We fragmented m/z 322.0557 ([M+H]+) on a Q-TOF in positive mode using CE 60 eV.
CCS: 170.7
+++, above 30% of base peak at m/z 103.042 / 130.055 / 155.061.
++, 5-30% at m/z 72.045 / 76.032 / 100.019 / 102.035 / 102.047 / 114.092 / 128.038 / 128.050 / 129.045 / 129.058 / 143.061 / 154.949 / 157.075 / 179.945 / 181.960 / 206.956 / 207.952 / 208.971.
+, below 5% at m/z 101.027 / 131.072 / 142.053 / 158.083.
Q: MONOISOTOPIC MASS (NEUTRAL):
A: 321.0477
Q: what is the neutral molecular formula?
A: C14H16BrN3O
Q: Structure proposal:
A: CCCNC(=O)C1CN(c2ccc(Br)cc2C#N)C1
